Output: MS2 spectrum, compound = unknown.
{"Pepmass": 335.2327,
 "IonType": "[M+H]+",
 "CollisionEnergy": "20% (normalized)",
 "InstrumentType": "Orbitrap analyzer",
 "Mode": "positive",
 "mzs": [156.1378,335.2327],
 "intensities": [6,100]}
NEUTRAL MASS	334.2256
PRECURSOR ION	C19H31N2O3+
FRAGMENTS	156.1378 C9H18NO+
FORMULA	C19H30N2O3
RDBE	6
SMILES	CCOc1ccc(CC(=O)NCC2CCN(CCOC)CC2)cc1
